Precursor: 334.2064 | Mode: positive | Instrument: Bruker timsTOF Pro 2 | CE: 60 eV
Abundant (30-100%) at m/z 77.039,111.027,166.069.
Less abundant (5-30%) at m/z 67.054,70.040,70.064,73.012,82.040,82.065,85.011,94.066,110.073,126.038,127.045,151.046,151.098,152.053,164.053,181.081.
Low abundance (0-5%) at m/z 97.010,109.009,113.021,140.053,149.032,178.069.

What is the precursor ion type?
[M+H]+
Assigned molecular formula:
C17H27N5S
Which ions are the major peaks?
166.069 C9H12NS+; 164.053 C9H10NS+; 126.038 C6H8NS+; 111.027 C6H7S+; 110.073 C5H8N3+; 82.065 C5H8N+; 82.040 C3H4N3+; 70.040 C2H4N3+
RDBE:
7
Detected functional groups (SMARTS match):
tertiary amine; thiazole
Which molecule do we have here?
N-[(1-tert-butyl-1H-1,2,4-triazol-5-yl)methyl]-2-ethyl-N-methyl-4,5,6,7-tetrahydro-1,3-benzothiazol-7-amine
Proposed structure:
CCc1nc2c(s1)C(N(C)Cc1ncnn1C(C)(C)C)CCC2
